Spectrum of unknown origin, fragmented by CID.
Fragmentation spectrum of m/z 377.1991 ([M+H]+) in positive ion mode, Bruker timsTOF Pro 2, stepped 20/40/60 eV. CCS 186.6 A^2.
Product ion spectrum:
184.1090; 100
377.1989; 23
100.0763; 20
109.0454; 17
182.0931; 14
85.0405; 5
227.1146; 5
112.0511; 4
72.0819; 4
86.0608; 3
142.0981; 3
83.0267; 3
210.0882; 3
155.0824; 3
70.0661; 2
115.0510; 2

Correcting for [M+H]+, the parent compound comes out at 377.1991 - 1.0073 = 376.1918 Da.
67 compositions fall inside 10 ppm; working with C19H25FN4O3 (+2.0 ppm; RDBE 9).
With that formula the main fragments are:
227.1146 C9H15N4O3+, loss of C10H11F
112.0511 C4H6N3O+, loss of C15H20FNO2
109.0454 C7H6F+, loss of C12H20N4O3; fluorobenzyl
100.0763 C5H10NO+, loss of C14H16FN3O2; methylene-morpholinium
86.0608 C4H8NO+, loss of C15H18FN3O2
85.0405 C3H5N2O+, loss of C16H21FN2O2
72.0819 C4H10N+, loss of C15H16FN3O3
These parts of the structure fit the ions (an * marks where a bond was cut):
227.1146 *NC(=O)N1CC(C)OC(c2nnc(C)o2)C1
109.0454 *Cc1ccc(F)cc1
86.0608 *C(=O)NC(*)CC
85.0405 *c1nnc(C)o1
Annotation: CCC(Cc1ccc(F)cc1)NC(=O)N1CC(C)OC(c2nnc(C)o2)C1, C19H25FN4O3
